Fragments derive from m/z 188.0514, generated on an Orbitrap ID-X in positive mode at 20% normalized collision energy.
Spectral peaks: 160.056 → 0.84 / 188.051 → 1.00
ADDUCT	[M+H]+
FORMULA	C8H7F2NO2
NAME	5-(Difluoromethyl)-4-methylpyridine-2-carboxylic acid
SMILES	Cc1cc(C(=O)O)ncc1C(F)F
